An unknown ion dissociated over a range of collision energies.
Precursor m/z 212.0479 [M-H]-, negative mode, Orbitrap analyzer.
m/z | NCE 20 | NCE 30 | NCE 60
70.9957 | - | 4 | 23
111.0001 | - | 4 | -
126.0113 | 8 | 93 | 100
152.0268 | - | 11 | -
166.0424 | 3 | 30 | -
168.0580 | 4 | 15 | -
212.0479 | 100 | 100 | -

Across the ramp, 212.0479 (C10H11ClNO2-) is the base peak at the low end and 126.0113 (C6H5ClN-) at the high end.
Give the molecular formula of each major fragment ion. 168.0580 C9H11ClN-, 166.0424 C9H9ClN-, 152.0268 C8H7ClN-, 126.0113 C6H5ClN-
Which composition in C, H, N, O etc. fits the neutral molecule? C10H12ClNO2
Please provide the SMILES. CC(C)(Nc1ccc(Cl)cc1)C(=O)O
